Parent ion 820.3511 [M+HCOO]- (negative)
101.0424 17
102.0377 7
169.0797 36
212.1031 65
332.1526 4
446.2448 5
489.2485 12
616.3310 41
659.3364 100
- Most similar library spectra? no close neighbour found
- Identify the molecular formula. C40H53N7O5S2
- Suggested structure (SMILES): C1COCCN1CCC(NC(=O)N(C)Cc1csc(C(C)C)n1)C(=O)NC(CCC(Cc1ccccc1)NC(=O)OCc1cncs1)Cc1ccccc1
- Compound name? Cobicistat
- Instrument: Orbitrap ID-X
- CE: NCE 15/20/60 merged
